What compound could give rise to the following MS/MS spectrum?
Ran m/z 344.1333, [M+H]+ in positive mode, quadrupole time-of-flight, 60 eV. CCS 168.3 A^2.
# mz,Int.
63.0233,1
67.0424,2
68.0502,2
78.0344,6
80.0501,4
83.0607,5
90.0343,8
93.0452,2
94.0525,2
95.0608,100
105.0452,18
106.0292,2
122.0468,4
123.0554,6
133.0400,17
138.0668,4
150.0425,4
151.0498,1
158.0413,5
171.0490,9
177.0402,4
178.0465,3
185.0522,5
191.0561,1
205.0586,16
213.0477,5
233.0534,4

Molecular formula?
C14H16F3N5O2
Can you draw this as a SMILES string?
Cn1cc(CNC(=O)NCc2ccnc(OCC(F)(F)F)c2)cn1
Identified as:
3-[(1-methyl-1H-pyrazol-4-yl)methyl]-1-{[2-(2,2,2-trifluoroethoxy)pyridin-4-yl]methyl}urea
